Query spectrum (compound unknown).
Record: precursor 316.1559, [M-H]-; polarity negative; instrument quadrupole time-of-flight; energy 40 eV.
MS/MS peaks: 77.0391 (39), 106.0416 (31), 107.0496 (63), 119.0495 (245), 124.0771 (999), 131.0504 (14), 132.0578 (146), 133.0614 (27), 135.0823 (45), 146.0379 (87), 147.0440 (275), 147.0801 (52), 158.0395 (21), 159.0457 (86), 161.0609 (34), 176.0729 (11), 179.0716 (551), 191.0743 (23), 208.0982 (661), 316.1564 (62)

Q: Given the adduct [M-H]-, what is the neutral mass? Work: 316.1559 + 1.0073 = 317.1632 Da.
At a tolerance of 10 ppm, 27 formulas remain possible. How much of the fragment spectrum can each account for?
C11H23N7O2S -0.7 ppm, 97%
C18H23NO4 +1.5 ppm, 98%
C12H24N5O3P +4.7 ppm, 97%
C11H20FN7O3 +6.3 ppm, 97%
C14H19N7O2 +9.9 ppm, 99%
The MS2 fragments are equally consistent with C18H23NO4 and with C14H19N7O2; C18H23NO4 is the formula (+1.5 ppm, RDBE 8).
Which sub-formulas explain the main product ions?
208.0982 C11H14NO3-, loss of C7H8O
179.0716 C10H11O3-, loss of C8H11NO
147.0440 C9H7O2-, loss of C9H15NO2
146.0379 C9H6O2-, loss of C9H16NO2
132.0578 C9H8O-, loss of C9H14NO3
124.0771 C7H10NO-, loss of C11H12O3
119.0495 C8H7O-, loss of C10H15NO3
Assign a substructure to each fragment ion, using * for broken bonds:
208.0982 *NCC(Cc1ccccc1OC)C(=O)O
179.0716 *C(Cc1ccccc1OC)C(=O)O
147.0440 *c1ccccc1CC(*)C(=O)O
146.0379 *c1ccccc1CC(*)C(=O)O
Assigned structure COc1ccccc1CC(CNC(=O)C1CC=CCC1)C(=O)O; molecular formula C18H23NO4.
Chiral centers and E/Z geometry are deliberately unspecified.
